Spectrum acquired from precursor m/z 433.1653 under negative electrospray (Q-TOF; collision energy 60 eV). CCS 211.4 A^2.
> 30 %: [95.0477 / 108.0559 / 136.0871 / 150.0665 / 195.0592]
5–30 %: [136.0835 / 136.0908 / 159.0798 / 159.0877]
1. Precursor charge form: [M+HCOO]-
2. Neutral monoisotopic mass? 388.1666
3. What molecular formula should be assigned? C20H25ClN4O2
4. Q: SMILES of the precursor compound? Cc1nnc2n1CC(C(=O)NCC1(c3cccc(Cl)c3)CCOCC1)CC2
